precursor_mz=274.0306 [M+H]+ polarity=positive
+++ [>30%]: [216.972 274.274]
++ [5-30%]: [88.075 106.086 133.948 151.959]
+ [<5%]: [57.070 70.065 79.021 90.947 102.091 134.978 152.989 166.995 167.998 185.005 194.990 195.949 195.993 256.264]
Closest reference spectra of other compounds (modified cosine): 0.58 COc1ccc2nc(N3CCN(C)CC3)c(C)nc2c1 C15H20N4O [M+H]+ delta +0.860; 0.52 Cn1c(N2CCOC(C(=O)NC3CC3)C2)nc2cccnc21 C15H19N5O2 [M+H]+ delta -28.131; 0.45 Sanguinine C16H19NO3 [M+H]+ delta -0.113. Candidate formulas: C8H7N3O8 (0.0 ppm), C6H9F2N3O5S (+0.8 ppm), C7H13FNO5PS (-1.0 ppm), C8H6F2N5O2P (+2.2 ppm), C11H12ClNO3S (+2.5 ppm); 21 CHNOPSFCl formulas within 5 ppm. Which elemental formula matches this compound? C11H12ClNO3S. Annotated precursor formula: C11H13ClNO3S+. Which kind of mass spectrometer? Orbitrap ID-X. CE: 30% (normalized).
